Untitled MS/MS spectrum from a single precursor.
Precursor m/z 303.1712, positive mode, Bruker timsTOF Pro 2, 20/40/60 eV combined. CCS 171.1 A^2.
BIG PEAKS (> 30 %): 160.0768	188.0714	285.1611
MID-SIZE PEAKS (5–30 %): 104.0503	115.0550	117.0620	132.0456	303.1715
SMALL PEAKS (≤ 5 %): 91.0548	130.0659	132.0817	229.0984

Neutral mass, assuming [M+H]+: 303.1712 - 1.0073 = 302.1639 Da.
Mass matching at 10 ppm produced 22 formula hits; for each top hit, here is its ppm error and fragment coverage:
C12H25F3N2OS -0.2 ppm, 66%
C10H22N8OS +0.6 ppm, 72%
C17H22N2O3 +2.9 ppm, 96%
C11H23N6O2P +6.3 ppm, 67%
C10H19FN8O2 +8.0 ppm, 67%
Fragments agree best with C17H22N2O3, which has 8 rings plus double bonds and a +2.9 ppm error.
MS2 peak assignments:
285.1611 C17H21N2O2+, loss of water (H2O)
188.0714 C11H10NO2+, loss of C6H13NO
160.0768 C10H10NO+, loss of C7H13NO2
132.0456 C8H6NO+, loss of C9H17NO2
104.0503 C7H6N+, loss of C10H17NO3
Fragments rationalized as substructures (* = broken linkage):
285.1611 *C1CCCN(C(=O)c2cccc(N3CCCC3=O)c2)CC1
188.0714 *C(=O)c1cccc(N2CCCC2=O)c1
160.0768 *c1cccc(N2CCCC2=O)c1
The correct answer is 1-[3-(4-hydroxyazepane-1-carbonyl)phenyl]pyrrolidin-2-one, C17H22N2O3, SMILES O=C(c1cccc(N2CCCC2=O)c1)N1CCCC(O)CC1.
